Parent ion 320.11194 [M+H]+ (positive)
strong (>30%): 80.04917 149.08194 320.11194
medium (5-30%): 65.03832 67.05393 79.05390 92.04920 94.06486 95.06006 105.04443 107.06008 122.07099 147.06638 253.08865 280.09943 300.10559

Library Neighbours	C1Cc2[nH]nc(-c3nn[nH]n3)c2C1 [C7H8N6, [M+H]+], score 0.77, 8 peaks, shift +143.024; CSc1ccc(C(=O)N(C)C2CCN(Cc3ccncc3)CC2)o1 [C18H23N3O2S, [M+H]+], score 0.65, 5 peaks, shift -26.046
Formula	C15H12F3N5
Fragments	300.10559 C15H12F2N5+, 280.09943 C15H11FN5+, 147.06638 C7H7N4+, 94.06486 C6H8N+, 92.04920 C6H6N+, 79.05390 C6H7+
Smiles	c12c(nc3ncnn3c1Nc1cccc(C(F)(F)F)c1)CCC2
Name	N-(3-(trifluoromethyl)phenyl)-6,7-dihydro-5H-cyclopenta(d)(1,2,4)triazolo(1,5-a)pyrimidin-8-amine
Instrument	Orbitrap ID-X
Collision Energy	NCE 60%
